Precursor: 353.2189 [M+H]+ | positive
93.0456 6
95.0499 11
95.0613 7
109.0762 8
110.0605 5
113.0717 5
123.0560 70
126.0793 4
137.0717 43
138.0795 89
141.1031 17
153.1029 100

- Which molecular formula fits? C17H28N4O4
- Assign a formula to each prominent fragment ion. 153.1029 C8H13N2O+; 141.1031 C7H13N2O+; 138.0795 C7H10N2O+; 137.0717 C7H9N2O+; 123.0560 C6H7N2O+; 109.0762 C6H9N2+; 95.0613 C5H7N2+; 95.0499 C6H7O+
- Which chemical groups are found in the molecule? amide, lactam, methoxy, pyrazole
- Give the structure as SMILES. CCc1nn(C)c(OC)c1CNC(=O)CN1CCCCC(OC)C1=O
- Which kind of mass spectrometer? Bruker timsTOF Pro 2
- CE: 60 eV
- CCS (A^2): 177.4
